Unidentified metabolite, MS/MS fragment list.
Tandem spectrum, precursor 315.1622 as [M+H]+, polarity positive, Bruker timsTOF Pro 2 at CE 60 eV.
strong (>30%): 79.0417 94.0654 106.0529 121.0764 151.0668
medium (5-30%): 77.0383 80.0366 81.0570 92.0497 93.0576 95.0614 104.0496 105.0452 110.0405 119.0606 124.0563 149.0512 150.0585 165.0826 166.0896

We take [M+H]+, so the intact neutral weighs 315.1622 - 1.0073 = 314.1549 Da.
35 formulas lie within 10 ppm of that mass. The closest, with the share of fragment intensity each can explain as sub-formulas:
C14H20F2N4O2 -1.6 ppm, 100%
C17H19FN4O +2.0 ppm, 100%
C15H24FN2O2P -3.2 ppm, 100%
C10H16F2N10 +6.9 ppm, 100%
C12H22N6O2S +7.7 ppm, 100%
Same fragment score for C17H19FN4O and C10H16F2N10; reported formula C17H19FN4O (error +2.0 ppm, RDBE 10).
The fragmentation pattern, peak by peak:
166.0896 C9H11FN2+, loss of C8H9N2O
165.0826 C9H10FN2+, loss of C8H10N2O
151.0668 C8H8FN2+, loss of C9H12N2O
121.0764 C7H9N2+, loss of C10H11FN2O
106.0529 C6H6N2+, loss of C11H14FN2O
105.0452 C6H5N2+, loss of C11H15FN2O
92.0497 C6H6N+, loss of C11H14FN3O
Formula C17H19FN4O - structure c12cc(F)ccc1N(C)CCN2C(=O)c1cc(N(C)C)ccn1.
